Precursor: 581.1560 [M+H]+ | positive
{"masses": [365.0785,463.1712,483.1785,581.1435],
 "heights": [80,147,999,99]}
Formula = C23H26FN6O9P
Neutral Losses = H3O4P (phosphoric acid) to 483.1785
Rdbe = 14
Class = Benzenoids > Benzene and substituted derivatives > Aniline and substituted anilines
Smiles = COc1cc(Nc2ncc(F)c(Nc3ccc4c(n3)N(COP(=O)(O)O)C(=O)C(C)(C)O4)n2)cc(OC)c1OC
Name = Fostamatinib
Instrument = Orbitrap ID-X
Collision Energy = 30% (normalized)
